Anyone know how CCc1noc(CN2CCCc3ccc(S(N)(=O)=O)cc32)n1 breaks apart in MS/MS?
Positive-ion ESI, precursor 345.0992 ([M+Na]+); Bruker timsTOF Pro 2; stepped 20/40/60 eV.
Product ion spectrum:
81.0672 = 0.04
81.0708 = 0.04
101.1076 = 0.04
105.0320 = 0.08
123.1175 = 0.07
134.0503 = 0.03
145.0875 = 0.04
159.0633 = 0.04
167.0859 = 0.04
225.0683 = 0.15
225.0737 = 0.12
247.0509 = 1.00
249.0489 = 0.05
345.1001 = 0.73
